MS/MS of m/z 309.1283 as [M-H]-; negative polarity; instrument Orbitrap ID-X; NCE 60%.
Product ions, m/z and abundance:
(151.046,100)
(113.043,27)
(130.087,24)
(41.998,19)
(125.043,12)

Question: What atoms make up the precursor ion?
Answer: C15H21N2O3S-
Question: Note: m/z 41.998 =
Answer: CNO-
Question: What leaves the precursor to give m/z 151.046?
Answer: C7H12NO3
Question: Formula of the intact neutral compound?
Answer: C15H22N2O3S
Question: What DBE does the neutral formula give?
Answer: 6
Question: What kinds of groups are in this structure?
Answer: carboxylic acid, amide, secondary amine, thiophene
Question: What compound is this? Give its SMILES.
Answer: CCCCNCC(=O)Nc1sc2c(c1C(=O)O)CCCC2
